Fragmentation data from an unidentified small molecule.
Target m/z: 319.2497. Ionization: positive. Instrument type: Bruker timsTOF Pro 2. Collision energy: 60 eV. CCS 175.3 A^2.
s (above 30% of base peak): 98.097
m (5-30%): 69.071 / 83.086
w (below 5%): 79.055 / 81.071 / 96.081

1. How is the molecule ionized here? [M+H]+
2. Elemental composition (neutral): C18H30N4O
3. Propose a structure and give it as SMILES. CC1CC(C(=O)N2CCCC(n3ccnn3)CC2)CC(C)(C)C1
